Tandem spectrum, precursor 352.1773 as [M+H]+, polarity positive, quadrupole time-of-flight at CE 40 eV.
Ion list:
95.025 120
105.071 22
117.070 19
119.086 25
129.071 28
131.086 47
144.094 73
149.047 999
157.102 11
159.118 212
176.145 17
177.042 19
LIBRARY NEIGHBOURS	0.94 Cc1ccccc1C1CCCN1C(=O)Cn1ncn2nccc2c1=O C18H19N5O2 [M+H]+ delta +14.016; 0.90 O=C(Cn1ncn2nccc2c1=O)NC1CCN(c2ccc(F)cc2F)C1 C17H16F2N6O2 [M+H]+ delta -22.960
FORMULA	C19H21N5O2
NAME	5-{2-[2-(2,5-dimethylphenyl)pyrrolidin-1-yl]-2-oxoethyl}-4H,5H-pyrazolo[1,5-d][1,2,4]triazin-4-one
SMILES	Cc1ccc(C)c(C2CCCN2C(=O)Cn2ncn3nccc3c2=O)c1
